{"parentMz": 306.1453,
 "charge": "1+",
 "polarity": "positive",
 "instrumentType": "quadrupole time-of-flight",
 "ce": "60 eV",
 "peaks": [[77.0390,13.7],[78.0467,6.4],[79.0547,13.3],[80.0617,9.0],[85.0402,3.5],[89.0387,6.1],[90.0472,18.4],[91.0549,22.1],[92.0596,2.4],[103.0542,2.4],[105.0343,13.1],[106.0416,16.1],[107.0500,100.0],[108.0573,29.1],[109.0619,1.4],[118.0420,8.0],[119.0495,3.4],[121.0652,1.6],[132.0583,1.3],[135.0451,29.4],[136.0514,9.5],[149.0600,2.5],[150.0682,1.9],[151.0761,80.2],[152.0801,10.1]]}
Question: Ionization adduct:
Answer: [M+H]+
Question: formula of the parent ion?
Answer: C15H20N3O4+
Question: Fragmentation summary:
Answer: 151.0761 C9H11O2+, 135.0451 C8H7O2+, 108.0573 C5H6N3+, 107.0500 C7H7O+, 91.0549 C7H7+
Question: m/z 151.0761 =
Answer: C9H11O2+
Question: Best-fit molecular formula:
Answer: C15H19N3O4
Question: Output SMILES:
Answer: COc1ccc(CCC(=O)NCc2nc(C)no2)cc1OC
Question: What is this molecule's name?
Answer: 3-(3,4-dimethoxyphenyl)-N-[(3-methyl-1,2,4-oxadiazol-5-yl)methyl]propanamide
